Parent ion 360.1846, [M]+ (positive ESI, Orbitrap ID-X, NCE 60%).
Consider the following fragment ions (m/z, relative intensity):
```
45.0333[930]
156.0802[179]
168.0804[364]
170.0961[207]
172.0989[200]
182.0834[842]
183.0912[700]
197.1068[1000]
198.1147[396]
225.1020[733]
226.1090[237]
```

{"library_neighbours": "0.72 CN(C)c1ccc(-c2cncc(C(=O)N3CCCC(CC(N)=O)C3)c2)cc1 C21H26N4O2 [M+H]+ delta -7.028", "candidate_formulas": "C12H27ClF2N6O2 (-0.2 ppm), C20H25FN2O3 (+0.6 ppm), C17H29ClF4O (+2.3 ppm), C17H26F2N2O4 (-2.5 ppm), C14H26FN6O2P (+3.5 ppm); 28 CHNOPSFCl formulas within 5 ppm", "formula": "C20H25FN2O3", "precursor_ion": "C20H25FN2O3+", "fragments": "225.1020 C14H13N2O+, 197.1068 C13H13N2+, 183.0912 C12H11N2+, 182.0834 C12H10N2+, 45.0333 C2H5O+", "groups": "aniline nitrogen, benzene ring, pyridine", "smiles": "CNc1ccc(C=Cc2ccc(OCCOCCOCCF)nc2)cc1", "name": "Flobetapir"}
